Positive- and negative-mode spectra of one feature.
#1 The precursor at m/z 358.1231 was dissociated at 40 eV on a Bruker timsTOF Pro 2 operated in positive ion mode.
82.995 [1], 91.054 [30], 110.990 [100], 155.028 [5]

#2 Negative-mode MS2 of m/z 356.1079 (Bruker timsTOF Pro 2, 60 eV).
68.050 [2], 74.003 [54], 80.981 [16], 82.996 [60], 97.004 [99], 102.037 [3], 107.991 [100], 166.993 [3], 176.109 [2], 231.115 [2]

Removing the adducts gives 357.1158 from 358.1231 as [M+H]+; 357.1152 from 356.1079 as [M-H]-.
{"formula": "C18H19N3O3S", "fragments": "from the [M-H]- precursor, 97.004 C3HN2O2-, 82.996 C4H3S-, 80.981 C4HS-", "smiles": "CCCC(NC(=O)Cn1nc(-c2cccs2)oc1=O)c1ccccc1", "name": "2-[2-oxo-5-(thiophen-2-yl)-2,3-dihydro-1,3,4-oxadiazol-3-yl]-N-(1-phenylbutyl)acetamide"}
